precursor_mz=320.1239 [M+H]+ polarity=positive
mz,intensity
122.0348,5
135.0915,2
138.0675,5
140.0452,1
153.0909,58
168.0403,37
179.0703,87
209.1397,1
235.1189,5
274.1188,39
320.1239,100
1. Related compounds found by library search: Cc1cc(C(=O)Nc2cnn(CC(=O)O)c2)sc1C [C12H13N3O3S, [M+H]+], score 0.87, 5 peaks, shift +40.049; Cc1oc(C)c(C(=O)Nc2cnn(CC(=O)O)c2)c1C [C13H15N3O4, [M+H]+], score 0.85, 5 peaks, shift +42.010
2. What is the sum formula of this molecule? C15H17N3O5
3. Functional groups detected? carboxylic acid; amide; methoxy; benzene ring; pyrazole
4. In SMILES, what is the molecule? c1c(NC(=O)c2cc(OC)c(C)c(OC)c2)cnn1CC(=O)O
5. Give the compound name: 2-[4-(3,5-dimethoxy-4-methylbenzamido)-1H-pyrazol-1-yl]acetic acid
6. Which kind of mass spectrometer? Orbitrap ID-X
7. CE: 20% (normalized)
